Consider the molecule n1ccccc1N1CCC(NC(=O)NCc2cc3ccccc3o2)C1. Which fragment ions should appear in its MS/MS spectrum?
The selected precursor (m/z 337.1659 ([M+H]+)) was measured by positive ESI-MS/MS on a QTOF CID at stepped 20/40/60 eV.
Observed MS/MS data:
77.040/0.052 78.035/0.070 103.055/0.056 107.061/0.045 119.062/0.072 131.050/0.897 132.062/0.168 145.077/0.065 147.093/0.418 164.119/0.493 190.099/1.000 337.166/0.446
CCS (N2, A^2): 173.5
